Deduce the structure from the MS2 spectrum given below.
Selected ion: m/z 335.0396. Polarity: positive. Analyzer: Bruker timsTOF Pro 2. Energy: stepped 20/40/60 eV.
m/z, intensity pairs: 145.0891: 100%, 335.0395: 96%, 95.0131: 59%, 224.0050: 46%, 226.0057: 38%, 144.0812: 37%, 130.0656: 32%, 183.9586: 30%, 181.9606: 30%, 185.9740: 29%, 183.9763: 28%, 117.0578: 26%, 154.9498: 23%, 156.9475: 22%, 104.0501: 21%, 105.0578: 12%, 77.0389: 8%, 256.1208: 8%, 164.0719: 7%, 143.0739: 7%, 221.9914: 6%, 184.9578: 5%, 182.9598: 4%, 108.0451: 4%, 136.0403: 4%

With [M+H]+ as the ion type, we get M = 335.0396 - 1.0073 = 334.0323.
Allowing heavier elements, C15H15BrN2O2 fits at +1.9 ppm (RDBE 9).
Peak-by-peak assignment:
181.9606 C7H5BrN+, loss of C8H11NO2
145.0891 C10H11N+, loss of C5H5BrNO2
144.0812 C10H10N+, loss of C5H6BrNO2
130.0656 C9H8N+, loss of C6H8BrNO2
95.0131 C5H3O2+, loss of C10H13BrN2
Note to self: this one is O=C(NC1CCN(c2ccccc2Br)C1)c1ccco1, C15H15BrN2O2.
